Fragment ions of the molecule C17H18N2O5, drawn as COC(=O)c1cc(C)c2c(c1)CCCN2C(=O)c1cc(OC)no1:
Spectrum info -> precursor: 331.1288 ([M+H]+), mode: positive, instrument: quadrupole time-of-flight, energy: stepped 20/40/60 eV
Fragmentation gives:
30-100%: 299.103 [C16H15N2O4+]	331.130 [C17H19N2O5+]
5-30%: 126.019 [C5H4NO3+]	130.066 [C9H8N+]	131.073 [C9H9N+]	144.081 [C10H10N+]	145.088	146.060 [C9H8NO+]	146.097 [C10H12N+]	156.081 [C11H10N+]	158.061 [C10H8NO+]	160.076 [C10H10NO+]	172.076 [C11H10NO+]	173.083	174.091 [C11H12NO+]	204.066 [C11H10NO3+]	287.139 [C16H19N2O3+]
0-5%: 98.024 [C4H4NO2+]	128.058 [C5H8N2O2+]	142.066 [C10H8N+]
Collision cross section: 177.4
